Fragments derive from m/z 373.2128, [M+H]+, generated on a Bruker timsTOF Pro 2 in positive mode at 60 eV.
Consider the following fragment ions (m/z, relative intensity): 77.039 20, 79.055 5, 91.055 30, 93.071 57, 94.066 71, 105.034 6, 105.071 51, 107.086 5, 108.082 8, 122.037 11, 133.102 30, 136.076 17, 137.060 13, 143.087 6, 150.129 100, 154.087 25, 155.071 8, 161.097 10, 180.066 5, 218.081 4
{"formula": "C21H28N2O4", "smiles": "C12CC3CC(NC(C)=O)(C1)CC(C(=O)Nc1cc(OC)cc(OC)c1)(C3)C2"}
